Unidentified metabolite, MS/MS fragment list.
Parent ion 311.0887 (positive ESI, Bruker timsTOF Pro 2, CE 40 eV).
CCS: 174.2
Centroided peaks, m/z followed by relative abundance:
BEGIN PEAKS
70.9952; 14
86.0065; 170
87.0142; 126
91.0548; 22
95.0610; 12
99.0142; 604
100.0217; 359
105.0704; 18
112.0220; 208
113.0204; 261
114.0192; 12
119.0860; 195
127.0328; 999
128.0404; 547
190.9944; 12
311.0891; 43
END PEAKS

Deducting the [M+H]+ adduct from the precursor gives 311.0887 - 1.0073 = 310.0814 Da.
formula_candidates=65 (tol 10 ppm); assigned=C14H18N2O2S2; error=+1.5 ppm; rdbe=7
Assigned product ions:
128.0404 C5H8N2S+, loss of C9H11O2S
127.0328 C5H7N2S+, loss of C9H12O2S
119.0860 C9H11+, loss of C5H8N2O2S2
112.0220 C5H6NS+, loss of C9H13NO2S
100.0217 C4H6NS+, loss of C10H13NO2S
99.0142 C4H5NS+, loss of C10H14NO2S
86.0065 C3H4NS+, loss of C11H15NO2S
Substructure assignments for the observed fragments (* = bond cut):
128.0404 *NCc1cnc(C)s1
127.0328 *NCc1cnc(C)s1
119.0860 *c1c(C)cc(C)cc1C
112.0220 *Cc1cnc(C)s1
Solution: 2,4,6-trimethyl-N-[(2-methyl-1,3-thiazol-5-yl)methyl]benzene-1-sulfonamide (C14H18N2O2S2), SMILES Cc1cc(C)c(S(=O)(=O)NCc2cnc(C)s2)c(C)c1.
Other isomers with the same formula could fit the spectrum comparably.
